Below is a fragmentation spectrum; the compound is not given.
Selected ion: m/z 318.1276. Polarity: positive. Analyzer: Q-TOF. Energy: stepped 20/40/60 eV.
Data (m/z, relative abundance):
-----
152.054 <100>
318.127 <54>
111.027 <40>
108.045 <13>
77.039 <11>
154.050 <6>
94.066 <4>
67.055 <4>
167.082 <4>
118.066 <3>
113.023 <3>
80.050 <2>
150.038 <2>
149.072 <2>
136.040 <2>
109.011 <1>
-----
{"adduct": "[M+H]+", "formula": "C16H19N3O2S", "smiles": "Cc1cc(O)nc(C(=O)N(C)C2CCCc3nc(C)sc32)c1"}
